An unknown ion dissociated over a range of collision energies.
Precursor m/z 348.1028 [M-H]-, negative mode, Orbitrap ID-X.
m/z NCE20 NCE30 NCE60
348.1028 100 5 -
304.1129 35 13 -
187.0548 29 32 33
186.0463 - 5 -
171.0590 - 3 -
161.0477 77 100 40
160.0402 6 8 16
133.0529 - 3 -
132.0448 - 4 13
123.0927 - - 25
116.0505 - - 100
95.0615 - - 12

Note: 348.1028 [C16H18N3O4S-] is the top peak at low CE, replaced by 116.0505 [C8H6N-] once the energy is high.
- What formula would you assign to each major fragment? 304.1129 C15H18N3O2S-; 187.0548 C7H11N2O2S-; 161.0477 C9H7NO2-; 160.0402 C9H6NO2-; 132.0448 C8H6NO-; 123.0927 C7H11N2-; 116.0505 C8H6N-; 95.0615 C5H7N2-
- Which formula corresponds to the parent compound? C16H19N3O4S
- Write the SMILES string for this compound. c1cc2c(cc1C(=O)O)CCN2S(=O)(=O)c1c(C)nn(CC)c1C
